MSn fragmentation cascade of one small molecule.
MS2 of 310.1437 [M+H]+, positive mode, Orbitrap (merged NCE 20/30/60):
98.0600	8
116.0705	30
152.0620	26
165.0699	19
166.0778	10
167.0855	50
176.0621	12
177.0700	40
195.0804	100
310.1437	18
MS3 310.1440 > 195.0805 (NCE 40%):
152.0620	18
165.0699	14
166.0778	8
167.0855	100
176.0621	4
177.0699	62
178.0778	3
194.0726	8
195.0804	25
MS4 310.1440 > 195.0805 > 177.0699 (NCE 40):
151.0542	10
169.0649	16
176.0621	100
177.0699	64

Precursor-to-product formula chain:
C19H20NO3+ -(C5H9NO2)-> C14H11O+ -(H2O)-> C14H9+
1. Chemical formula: C19H19NO3
2. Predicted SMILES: O=C(O)C1CCN(C(=O)C2CC2c2ccc3ccccc3c2)C1
